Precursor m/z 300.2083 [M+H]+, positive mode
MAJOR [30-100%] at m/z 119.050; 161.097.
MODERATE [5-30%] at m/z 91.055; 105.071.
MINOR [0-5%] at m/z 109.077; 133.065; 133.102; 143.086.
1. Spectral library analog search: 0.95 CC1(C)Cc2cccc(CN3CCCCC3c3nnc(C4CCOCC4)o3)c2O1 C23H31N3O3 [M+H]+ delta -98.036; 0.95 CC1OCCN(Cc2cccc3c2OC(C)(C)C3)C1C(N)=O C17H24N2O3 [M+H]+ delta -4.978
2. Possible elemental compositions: C16H30NO2P (-1.3 ppm), C8H26FN9S (-1.9 ppm), C17H30ClNO (-1.9 ppm), C18H25N3O (+4.2 ppm), C8H23F2N9O (+5.6 ppm); 11 CHNOPSFCl formulas within 10 ppm
3. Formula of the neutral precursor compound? C18H25N3O
4. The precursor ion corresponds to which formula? C18H26N3O+
5. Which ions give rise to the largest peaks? 161.097 C11H13O+, 119.050 C8H7O+, 91.055 C7H7+
6. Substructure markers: 91.055 = benzyl/tropylium
7. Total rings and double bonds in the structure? 8
8. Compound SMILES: CCn1nccc1CN(C)Cc1cccc2c1OC(C)(C)C2
9. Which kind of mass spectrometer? Bruker timsTOF Pro 2
10. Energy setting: 40 eV
11. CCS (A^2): 171.2
